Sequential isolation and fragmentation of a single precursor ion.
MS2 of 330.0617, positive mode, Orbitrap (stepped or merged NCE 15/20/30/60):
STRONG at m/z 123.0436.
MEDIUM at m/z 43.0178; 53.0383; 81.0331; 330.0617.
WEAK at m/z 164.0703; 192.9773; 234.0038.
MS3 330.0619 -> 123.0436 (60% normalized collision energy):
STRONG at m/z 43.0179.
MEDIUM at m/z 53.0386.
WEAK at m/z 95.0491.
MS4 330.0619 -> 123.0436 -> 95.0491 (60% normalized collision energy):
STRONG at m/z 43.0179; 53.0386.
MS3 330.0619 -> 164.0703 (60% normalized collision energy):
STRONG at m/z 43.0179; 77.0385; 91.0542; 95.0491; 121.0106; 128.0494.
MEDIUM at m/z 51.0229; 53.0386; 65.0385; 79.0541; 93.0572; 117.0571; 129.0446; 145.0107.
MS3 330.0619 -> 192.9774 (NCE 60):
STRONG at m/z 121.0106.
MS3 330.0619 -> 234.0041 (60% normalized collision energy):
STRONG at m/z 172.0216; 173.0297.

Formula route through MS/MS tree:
C17H16NO2S2+ -(C10H9NS2)-> C7H7O2+ -(CO)-> C6H7O+
C17H16NO2S2+ -(C8H6S2)-> C9H10NO2+
C17H16NO2S2+ -(C8H11NO)-> C9H5OS2+
C17H16NO2S2+ -(C6H8O)-> C11H8NOS2+
- Ion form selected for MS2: [M+H-H2O]+
- Empirical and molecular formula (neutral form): C17H17NO3S2
- Give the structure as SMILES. Cc1cc(C(=O)NCC(O)c2ccc(-c3cccs3)s2)c(C)o1
